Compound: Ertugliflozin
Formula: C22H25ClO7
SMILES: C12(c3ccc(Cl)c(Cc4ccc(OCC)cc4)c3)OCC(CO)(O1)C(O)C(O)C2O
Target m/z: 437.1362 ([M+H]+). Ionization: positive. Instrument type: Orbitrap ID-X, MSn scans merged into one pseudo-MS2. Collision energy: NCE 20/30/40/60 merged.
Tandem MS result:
89.0385 (18), 90.0463 (9), 95.0490 (9), 107.0490 (52), 115.0541 (24), 116.0620 (16), 125.0151 (40), 135.0802 (31), 144.0568 (13), 153.0099 (37), 153.0700 (9), 165.0700 (8), 181.0648 (17), 182.0725 (8), 201.0465 (8), 207.0206 (100), 273.0673 (66)
